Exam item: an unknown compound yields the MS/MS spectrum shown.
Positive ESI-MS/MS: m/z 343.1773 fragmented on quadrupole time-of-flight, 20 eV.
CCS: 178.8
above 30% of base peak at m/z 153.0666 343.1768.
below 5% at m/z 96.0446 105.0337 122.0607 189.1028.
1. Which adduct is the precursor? [M+H]+
2. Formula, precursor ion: C18H23N4O3+
3. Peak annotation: 189.1028 C11H13N2O+; 153.0666 C7H9N2O2+; 96.0446 C5H6NO+
4. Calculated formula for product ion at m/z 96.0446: C5H6NO+
5. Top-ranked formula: C18H22N4O3
6. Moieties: amide, secondary amine, benzene ring, pyrrolidine, pyrimidine
7. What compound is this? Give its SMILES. Cn1cc(CN(C(=O)c2ccccc2)C2CCNC2)c(=O)n(C)c1=O
8. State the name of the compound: N-[(1,3-dimethyl-2,4-dioxo-1,2,3,4-tetrahydropyrimidin-5-yl)methyl]-N-(pyrrolidin-3-yl)benzamide
